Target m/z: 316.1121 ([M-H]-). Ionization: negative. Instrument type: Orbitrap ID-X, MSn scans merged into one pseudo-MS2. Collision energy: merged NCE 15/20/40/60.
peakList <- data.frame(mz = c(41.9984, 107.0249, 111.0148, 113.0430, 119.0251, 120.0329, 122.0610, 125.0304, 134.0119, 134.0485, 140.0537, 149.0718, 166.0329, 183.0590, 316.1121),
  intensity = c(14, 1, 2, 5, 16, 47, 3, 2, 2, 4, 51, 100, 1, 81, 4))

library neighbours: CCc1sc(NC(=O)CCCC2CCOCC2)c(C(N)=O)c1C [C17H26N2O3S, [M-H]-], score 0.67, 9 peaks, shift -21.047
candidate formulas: C13H23ClF3NS (+0.6 ppm), C16H19N3O2S (-1.3 ppm), C14H13F2N7 (-2.1 ppm), C11H22F2NO5P (-3.1 ppm); 25 CHNOPSFCl formulas within 5 ppm
formula: C16H19N3O2S
fragments: 183.0590 C8H11N2OS-, 149.0718 C8H9N2O-, 140.0537 C7H10NS-, 134.0485 C7H6N2O-, 122.0610 C7H8NO-, 41.9984 CNO-
diagnostic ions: 41.9984 = cyanate
smiles: CCc1c(C)sc(NC(=O)Nc2ccc(C)cc2)c1C(N)=O
